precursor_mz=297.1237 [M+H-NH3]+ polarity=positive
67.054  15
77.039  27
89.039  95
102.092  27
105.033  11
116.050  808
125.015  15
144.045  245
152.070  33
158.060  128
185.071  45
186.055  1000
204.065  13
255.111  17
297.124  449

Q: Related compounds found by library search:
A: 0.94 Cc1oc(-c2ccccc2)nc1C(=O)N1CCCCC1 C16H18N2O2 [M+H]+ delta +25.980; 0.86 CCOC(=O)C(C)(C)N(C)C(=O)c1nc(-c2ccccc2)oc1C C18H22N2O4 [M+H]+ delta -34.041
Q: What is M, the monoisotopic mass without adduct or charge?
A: 313.1426
Q: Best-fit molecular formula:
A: C17H19N3O3
Q: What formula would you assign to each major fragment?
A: 186.055 C11H8NO2+, 185.071 C11H9N2O+, 158.060 C10H8NO+, 144.045 C9H6NO+, 116.050 C8H6N+
Q: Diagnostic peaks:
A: 77.039 = phenyl
Q: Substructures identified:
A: amide; benzene ring
Q: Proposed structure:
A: Cc1oc(-c2ccccc2)nc1C(=O)NC1CCC(C(N)=O)C1
Q: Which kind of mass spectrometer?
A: Bruker timsTOF Pro 2
Q: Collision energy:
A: 20/40/60 eV combined
Q: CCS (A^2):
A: 165.9
